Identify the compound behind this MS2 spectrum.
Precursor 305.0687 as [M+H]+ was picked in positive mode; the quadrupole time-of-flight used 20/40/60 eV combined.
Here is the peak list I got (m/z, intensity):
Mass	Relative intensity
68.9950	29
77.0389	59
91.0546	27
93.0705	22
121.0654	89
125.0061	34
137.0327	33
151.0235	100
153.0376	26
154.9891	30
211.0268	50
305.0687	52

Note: [M+H]+ assumed; M = 305.0687 - 1.0073 = 304.0614 Da.
Formula: C11H11F3N4OS, +2.8 ppm, RDBE 7 (one of 66 candidates at 10 ppm).
Observed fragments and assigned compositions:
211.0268 C5H6F3N4S+, loss of C6H6O
153.0376 C3H4F3N4+, loss of C8H8OS
151.0235 C3H2F3N4+, loss of C8H10OS
121.0654 C8H9O+, loss of C3H3F3N4S
91.0546 C7H7+, loss of C4H5F3N4OS
77.0389 C6H5+, loss of C5H7F3N4OS; phenyl
68.9950 CF3+, loss of C10H12N4OS
Observed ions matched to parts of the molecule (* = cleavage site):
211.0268 *CCSc1nnnn1CC(F)(F)F
153.0376 *c1nnnn1CC(F)(F)F
151.0235 *c1nnnn1CC(F)(F)F
121.0654 *CCOc1ccccc1
Formula C11H11F3N4OS - structure FC(F)(F)Cn1nnnc1SCCOc1ccccc1.
